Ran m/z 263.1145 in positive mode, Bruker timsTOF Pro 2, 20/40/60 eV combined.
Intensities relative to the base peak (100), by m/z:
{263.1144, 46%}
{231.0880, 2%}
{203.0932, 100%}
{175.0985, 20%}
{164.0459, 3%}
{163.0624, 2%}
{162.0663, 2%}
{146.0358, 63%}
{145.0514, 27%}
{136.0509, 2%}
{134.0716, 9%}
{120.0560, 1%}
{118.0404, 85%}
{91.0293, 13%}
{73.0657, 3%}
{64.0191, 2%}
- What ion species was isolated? [M+H]+
- Elemental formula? C12H14N4O3
- Main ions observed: 203.0932 C10H11N4O+, 175.0985 C9H11N4+, 146.0358 C7H4N3O+, 145.0514 C7H5N4+, 118.0404 C6H4N3+
- What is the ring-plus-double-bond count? 8
- Identify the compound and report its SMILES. COC(=O)C(C)(C)NC(=O)c1ccnc2[nH]cnc12
